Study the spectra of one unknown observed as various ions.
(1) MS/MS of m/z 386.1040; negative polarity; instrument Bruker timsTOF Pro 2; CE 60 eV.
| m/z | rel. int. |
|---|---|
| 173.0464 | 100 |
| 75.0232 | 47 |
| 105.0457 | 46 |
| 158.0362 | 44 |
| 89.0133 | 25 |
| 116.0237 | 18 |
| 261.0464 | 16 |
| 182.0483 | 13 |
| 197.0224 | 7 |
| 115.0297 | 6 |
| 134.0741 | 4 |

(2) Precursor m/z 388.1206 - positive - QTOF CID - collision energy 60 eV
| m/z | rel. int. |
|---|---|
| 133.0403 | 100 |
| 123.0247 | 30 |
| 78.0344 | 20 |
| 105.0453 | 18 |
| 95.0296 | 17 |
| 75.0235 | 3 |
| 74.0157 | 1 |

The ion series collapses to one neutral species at 387.1113 from 386.1040 as [M-H]-, 387.1133 from 388.1206 as [M+H]+.
formula	C21H14FN5O2
fragments	from the [M+H]+ precursor, 123.0247 C7H4FO+, 95.0296 C6H4F+
smiles	Cn1c(C#N)ccc1-c1nc(-c2cccc(NC(=O)c3ccccc3F)c2)no1
